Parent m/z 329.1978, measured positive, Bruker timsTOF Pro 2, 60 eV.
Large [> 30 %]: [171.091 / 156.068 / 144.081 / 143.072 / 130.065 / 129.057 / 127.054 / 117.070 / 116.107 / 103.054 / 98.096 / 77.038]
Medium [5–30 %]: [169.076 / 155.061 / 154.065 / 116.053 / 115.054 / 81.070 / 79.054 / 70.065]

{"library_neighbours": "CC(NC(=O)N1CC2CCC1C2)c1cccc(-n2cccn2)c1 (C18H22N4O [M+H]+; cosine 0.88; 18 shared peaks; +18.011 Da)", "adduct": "[M+H]+", "candidate_formulas": "C18H24N4O2 (+1.8 ppm), C18H32OS2 (+3.2 ppm), C13H25ClN8 (+4.4 ppm), C13H24F4N4O (+5.8 ppm), C11H29N4O5P (+9.0 ppm); 29 CHNOPSFCl formulas within 10 ppm", "formula": "C18H24N4O2", "diagnostic_ions": "77.038 = phenyl", "smiles": "C1CCC(CO)CN1C(=O)NC(C)c1cccc(-n2cccn2)c1"}
